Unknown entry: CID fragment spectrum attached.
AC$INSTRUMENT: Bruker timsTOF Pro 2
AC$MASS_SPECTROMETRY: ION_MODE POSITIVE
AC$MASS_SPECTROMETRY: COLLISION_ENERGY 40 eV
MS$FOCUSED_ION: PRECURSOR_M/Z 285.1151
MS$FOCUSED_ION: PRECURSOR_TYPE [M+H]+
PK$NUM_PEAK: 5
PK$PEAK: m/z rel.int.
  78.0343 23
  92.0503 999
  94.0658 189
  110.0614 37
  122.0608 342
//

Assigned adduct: [M+H]+. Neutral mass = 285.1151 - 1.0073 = 284.1078 Da.
29 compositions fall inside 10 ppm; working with C15H13FN4O (+1.7 ppm; RDBE 11).
Peak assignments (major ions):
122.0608 C7H8NO+, loss of C8H6FN3
110.0614 C6H8NO+, loss of C9H6FN3
Interpreted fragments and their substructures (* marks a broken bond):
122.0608 *Cc1cccnc1OC
110.0614 *c1cccnc1OC
Formula C15H13FN4O - structure COc1ncccc1CNc1ncnc2c(F)cccc12.
A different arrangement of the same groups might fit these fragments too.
